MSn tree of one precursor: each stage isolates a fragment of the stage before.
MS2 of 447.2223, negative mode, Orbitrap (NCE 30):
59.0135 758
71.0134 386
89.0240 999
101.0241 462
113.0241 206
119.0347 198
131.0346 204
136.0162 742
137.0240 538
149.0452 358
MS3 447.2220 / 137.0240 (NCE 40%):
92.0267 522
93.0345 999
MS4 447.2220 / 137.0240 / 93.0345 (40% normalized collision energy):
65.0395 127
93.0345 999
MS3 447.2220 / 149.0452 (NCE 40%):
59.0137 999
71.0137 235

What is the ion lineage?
C21H35O10-, minus C14H30O7 gives C7H5O3-, minus CO2 gives C6H5O-
C21H35O10-, minus C16H26O5 gives C5H9O5-
Q: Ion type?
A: [M-H]-
Q: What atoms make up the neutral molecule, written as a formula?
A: C21H36O10
Q: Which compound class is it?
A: Lipids and lipid-like molecules > Prenol lipids > Terpene glycosides
Q: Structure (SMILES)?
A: OCC1(O)COC(OCC2OC(OCC=C(C)CCC=C(C)C)C(O)C(O)C2O)C1O
Q: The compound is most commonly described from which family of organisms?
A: Hypoxidaceae
